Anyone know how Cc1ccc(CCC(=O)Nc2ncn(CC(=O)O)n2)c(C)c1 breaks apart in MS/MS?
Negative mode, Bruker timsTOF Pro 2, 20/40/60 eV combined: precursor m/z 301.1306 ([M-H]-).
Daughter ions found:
#	mass	rel. int.
1	68.025	41
2	97.052	680
3	159.081	98
4	176.108	623
5	201.103	1000
6	257.141	427
7	301.130	102
